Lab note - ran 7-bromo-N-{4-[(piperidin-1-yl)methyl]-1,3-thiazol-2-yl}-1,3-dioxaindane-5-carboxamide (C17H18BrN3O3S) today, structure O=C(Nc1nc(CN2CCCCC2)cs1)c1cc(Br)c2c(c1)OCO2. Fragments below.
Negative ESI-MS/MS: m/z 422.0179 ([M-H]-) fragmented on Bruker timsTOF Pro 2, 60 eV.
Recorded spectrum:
266.9417 100
78.9185 23
111.0028 12
187.0153 8
152.0266 7
198.9396 6
160.0272 5
201.0125 5
168.9266 4
152.0477 4
159.0198 4
193.0082 3
Collision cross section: 199.0
